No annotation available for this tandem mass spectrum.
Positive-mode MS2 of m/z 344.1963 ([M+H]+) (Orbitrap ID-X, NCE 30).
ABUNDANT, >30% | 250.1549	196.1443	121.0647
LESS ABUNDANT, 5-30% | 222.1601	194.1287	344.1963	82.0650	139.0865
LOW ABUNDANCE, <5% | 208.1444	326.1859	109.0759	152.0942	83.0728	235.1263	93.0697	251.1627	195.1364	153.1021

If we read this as [M+H]+, the neutral should be 344.1963 - 1.0073 = 343.1890 Da.
20 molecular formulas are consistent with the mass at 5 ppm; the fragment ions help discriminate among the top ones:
C14H26ClN7O +0.8 ppm, 98%
C13H26N7O2P +1.4 ppm, 98%
C19H25N3O3 -1.7 ppm, 99%
C12H25N9OS -3.7 ppm, 99%
Coverage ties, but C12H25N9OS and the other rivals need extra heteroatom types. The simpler C19H25N3O3 is right (-1.7 ppm; RDBE 9).
Fragments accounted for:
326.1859 C19H24N3O2+, loss of water (H2O)
250.1549 C13H20N3O2+, loss of C6H6O
222.1601 C12H20N3O+, loss of C7H6O2
208.1444 C11H18N3O+, loss of C8H8O2
196.1443 C10H18N3O+, loss of C9H8O2
194.1287 C10H16N3O+, loss of C9H10O2
139.0865 C7H11N2O+, loss of C12H15NO2
121.0647 C8H9O+, loss of C11H17N3O2
82.0650 C5H8N+, loss of C14H18N2O3
The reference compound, CC(Oc1ccccc1)C(=O)N1CCC(c2nnc(C(C)C)o2)CC1, has the formula C19H25N3O3.
